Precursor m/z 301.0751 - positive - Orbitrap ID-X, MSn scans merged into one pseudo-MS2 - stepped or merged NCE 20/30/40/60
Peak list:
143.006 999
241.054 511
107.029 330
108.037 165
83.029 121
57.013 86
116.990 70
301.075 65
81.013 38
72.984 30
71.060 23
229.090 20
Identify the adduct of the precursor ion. [M+H]+. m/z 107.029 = C7H4F+. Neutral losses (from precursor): C2H4O2 (acetic acid) to 241.054. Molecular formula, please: C13H14ClFN2O3. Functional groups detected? carboxylic acid, lactam, tertiary amine, benzene ring, piperazine, aryl fluoride, aryl chloride. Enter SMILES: c1(Cl)cc(F)ccc1CN1CCNC(=O)C1CC(=O)O.
